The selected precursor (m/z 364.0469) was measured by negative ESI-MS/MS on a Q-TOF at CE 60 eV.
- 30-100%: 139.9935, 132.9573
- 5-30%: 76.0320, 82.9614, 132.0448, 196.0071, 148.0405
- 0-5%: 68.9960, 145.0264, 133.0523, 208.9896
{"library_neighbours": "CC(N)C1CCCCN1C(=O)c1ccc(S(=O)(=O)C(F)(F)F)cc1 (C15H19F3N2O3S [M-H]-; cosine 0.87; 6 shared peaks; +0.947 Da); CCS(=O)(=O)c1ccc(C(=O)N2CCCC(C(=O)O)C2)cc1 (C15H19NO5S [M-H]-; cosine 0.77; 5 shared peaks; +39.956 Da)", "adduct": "[M-H]-", "formula": "C14H14F3NO5S", "smiles": "O=C(O)C1CCCN(C(=O)c2ccc(S(=O)(=O)C(F)(F)F)cc2)C1"}
